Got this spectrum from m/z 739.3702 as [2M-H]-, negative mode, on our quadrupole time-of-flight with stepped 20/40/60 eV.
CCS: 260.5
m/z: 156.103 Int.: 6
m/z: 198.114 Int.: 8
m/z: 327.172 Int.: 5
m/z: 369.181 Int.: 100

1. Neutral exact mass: 370.1893
2. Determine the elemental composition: C21H26N2O4
3. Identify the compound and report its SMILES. C(CC1CCCN(C(=O)CC2c3ccccc3C=CN2C(C)=O)C1)C(=O)O
4. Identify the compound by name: 3-{1-[2-(2-acetyl-1,2-dihydroisoquinolin-1-yl)acetyl]piperidin-3-yl}propanoic acid
